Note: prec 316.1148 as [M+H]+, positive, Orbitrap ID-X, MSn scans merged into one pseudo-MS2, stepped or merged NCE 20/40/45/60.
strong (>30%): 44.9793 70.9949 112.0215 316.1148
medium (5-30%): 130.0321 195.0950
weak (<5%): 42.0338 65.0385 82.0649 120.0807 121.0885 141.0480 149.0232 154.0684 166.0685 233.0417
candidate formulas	C13H21N3O2S2 (0.0 ppm), C12H17N3O7 (+2.8 ppm), C7H19Cl2N9O (-4.6 ppm); 24 CHNOPSFCl formulas within 5 ppm
formula	C13H21N3O2S2
smiles	Cc1nc(CN2CCC(NS(=O)(=O)C3CC3)CC2)cs1
